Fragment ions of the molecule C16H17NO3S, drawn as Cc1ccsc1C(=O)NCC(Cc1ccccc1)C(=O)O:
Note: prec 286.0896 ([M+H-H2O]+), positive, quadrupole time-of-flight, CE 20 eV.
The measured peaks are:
strong (>30%): 125.0063
medium (5-30%): 117.0701 142.0330 145.0653
weak (<5%): 154.0327 286.0905
Collision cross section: 159.3
